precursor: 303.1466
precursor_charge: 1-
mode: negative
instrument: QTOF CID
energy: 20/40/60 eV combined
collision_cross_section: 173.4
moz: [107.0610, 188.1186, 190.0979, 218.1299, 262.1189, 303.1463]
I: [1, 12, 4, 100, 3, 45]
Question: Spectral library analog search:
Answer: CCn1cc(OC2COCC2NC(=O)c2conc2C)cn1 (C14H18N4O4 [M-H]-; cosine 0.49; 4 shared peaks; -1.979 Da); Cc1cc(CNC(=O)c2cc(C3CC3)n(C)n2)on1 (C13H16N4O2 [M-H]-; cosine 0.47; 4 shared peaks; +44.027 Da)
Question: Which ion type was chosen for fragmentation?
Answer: [M-H]-
Question: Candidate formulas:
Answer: C15H20N4O3 (+1.1 ppm), C9H22F2N4O5 (-6.4 ppm), C13H19F3N4O (+9.1 ppm); 22 CHNOPSFCl formulas within 10 ppm
Question: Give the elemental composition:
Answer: C15H20N4O3
Question: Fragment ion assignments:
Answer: 262.1189 C13H16N3O3-; 190.0979 C10H12N3O-; 188.1186 C11H14N3-
Question: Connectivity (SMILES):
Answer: CCn1nccc1C1OCCC1CNC(=O)c1cc(C)no1
